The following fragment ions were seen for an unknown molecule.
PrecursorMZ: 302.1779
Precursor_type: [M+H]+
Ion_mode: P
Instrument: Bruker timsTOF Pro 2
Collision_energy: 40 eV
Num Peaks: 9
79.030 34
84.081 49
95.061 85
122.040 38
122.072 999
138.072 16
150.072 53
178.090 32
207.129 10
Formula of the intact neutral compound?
C16H20FN5
Structural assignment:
Fc1ccc(N2CCN(CCNc3cnccn3)CC2)cc1
